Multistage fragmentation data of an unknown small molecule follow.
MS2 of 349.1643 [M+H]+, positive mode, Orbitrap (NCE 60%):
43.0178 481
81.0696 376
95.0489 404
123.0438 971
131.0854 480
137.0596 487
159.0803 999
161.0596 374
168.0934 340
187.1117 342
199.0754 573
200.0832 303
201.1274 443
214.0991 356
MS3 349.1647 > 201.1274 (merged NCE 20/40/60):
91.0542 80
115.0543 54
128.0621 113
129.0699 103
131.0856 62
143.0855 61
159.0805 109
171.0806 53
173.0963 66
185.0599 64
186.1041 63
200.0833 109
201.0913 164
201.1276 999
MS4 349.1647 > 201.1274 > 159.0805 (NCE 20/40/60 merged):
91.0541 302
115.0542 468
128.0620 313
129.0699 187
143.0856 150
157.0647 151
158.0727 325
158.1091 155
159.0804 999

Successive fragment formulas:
C19H25O6+ -(C5H8O5)-> C14H17O+ -(C3H6)-> C11H11O+
1. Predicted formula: C19H24O6
2. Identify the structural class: Prenol lipids / Sesquiterpenoids
3. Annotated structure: CC(=O)OC1CCC(C)C2(C)C(OC(C)=O)c3c(C)coc3C(=O)C12
